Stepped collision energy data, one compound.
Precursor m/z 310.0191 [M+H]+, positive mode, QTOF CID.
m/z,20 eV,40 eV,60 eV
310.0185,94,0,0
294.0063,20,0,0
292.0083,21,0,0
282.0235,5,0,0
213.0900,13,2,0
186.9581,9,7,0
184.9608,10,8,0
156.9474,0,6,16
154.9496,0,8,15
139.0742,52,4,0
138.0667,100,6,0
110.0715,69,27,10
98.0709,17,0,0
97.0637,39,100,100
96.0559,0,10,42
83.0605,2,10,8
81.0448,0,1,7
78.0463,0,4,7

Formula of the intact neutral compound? C12H12BrN3O2. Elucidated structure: O(CC(=O)Nc1cc(C)n[nH]1)c1ccc(Br)cc1.
